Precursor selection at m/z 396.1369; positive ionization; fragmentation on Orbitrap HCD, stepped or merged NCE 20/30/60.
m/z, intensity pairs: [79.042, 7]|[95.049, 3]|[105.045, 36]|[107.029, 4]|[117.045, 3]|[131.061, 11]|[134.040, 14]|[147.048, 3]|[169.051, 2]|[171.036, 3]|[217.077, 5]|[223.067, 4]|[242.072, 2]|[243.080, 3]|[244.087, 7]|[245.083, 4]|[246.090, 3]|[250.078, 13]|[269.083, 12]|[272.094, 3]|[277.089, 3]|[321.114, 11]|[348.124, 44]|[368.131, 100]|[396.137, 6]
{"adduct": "[M+H]+", "formula": "C22H14FN7", "smiles": "n1(-c2ccccc2)nnnc1-c1cnc(-c2cccnc2)nc1-c1ccccc1F"}
